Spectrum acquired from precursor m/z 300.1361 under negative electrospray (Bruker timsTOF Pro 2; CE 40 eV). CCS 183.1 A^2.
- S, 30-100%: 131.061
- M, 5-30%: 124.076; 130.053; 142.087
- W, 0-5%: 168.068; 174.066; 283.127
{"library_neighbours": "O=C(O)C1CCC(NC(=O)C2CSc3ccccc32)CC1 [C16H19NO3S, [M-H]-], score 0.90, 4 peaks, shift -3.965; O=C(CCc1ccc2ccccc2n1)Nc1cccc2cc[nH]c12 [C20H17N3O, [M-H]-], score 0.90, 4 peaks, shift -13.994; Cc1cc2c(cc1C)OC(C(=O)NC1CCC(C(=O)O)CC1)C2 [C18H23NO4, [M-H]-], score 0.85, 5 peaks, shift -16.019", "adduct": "[M-H]-", "formula": "C16H19N3O3", "smiles": "Cc1ccc2[nH]nc(C(=O)NC3CCC(C(=O)O)CC3)c2c1"}
